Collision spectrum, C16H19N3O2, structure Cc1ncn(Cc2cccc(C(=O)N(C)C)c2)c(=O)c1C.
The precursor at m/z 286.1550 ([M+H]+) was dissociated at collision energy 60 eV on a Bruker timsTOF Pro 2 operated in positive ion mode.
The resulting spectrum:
(89.0391 | 0.04) C7H5+,(90.0469 | 0.06) C7H6+,(91.0549 | 1.00) C7H7+,(119.0509 | 0.17) C8H7O+
Ion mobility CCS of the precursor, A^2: 174.1
